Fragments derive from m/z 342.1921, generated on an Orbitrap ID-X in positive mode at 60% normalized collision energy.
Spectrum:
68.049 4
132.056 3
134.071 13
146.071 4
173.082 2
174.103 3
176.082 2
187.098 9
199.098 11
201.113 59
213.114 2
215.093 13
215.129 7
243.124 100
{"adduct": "[M+H]+", "neutral_mass": "341.1852", "fragments": "243.124 C13H15N4O+, 215.129 C12H15N4+, 215.093 C11H11N4O+, 201.113 C11H13N4+, 199.098 C11H11N4+, 187.098 C10H11N4+, 146.071 C8H8N3+, 68.049 C4H6N+", "formula": "C18H23N5O2", "rdbe": "10", "smiles": "O=C(C1CN(c2nccn3nc(C4CC4)cc23)CCO1)N1CCCC1"}
